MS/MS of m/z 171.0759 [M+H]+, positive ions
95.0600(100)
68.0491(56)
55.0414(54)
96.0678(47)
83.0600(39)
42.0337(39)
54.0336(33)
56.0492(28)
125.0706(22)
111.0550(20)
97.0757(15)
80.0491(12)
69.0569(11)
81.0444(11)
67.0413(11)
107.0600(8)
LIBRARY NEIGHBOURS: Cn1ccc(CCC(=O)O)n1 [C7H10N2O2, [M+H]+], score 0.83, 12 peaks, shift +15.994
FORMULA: C7H10N2O3
PRECURSOR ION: C7H11N2O3+
FRAGMENTS: 96.0678 C5H8N2+; 95.0600 C5H7N2+; 83.0600 C4H7N2+
RDBE: 4
SMILES: Cn1cc(CC(O)C(=O)O)cn1
INSTRUMENT: Orbitrap ID-X
COLLISION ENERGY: NCE 60%
